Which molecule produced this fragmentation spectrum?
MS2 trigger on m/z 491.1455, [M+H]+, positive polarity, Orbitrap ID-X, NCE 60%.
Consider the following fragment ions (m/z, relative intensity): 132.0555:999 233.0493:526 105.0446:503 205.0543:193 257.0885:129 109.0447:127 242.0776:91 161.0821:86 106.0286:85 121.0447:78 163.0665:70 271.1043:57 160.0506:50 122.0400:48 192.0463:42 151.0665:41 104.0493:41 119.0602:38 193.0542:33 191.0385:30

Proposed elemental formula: C25H20F2N6OS. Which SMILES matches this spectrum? Cn1c(SCC(=O)N2N=C(c3ccc(F)cc3)CC2c2ccc(F)cc2)nnc1-c1ccncc1.
